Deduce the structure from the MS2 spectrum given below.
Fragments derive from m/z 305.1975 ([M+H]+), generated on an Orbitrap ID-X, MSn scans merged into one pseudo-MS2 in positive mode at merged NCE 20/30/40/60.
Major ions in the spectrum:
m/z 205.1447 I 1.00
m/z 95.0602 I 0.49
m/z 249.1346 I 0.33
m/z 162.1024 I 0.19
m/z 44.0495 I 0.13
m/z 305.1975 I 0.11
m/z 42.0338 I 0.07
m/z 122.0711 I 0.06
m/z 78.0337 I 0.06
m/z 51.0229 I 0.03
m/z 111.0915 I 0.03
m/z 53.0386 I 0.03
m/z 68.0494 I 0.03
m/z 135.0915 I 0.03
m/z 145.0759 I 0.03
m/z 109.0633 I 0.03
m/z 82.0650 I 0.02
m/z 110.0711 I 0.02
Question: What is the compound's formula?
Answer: C16H24N4O2
Question: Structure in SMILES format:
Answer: CC(C)(C)OC(=O)N1CC2CN(c3cc(C)ncn3)CC2C1
